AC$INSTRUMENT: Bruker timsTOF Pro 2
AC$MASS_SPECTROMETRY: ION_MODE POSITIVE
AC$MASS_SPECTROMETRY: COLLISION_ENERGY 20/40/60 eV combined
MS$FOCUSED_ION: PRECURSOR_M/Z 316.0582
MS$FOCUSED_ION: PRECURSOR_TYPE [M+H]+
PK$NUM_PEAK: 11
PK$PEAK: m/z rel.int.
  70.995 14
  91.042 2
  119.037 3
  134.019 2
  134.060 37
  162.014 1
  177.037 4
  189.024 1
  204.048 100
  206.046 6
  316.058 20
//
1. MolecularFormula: C15H13N3OS2
2. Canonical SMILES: COc1ccc(-c2nc(CSc3cnccn3)cs2)cc1
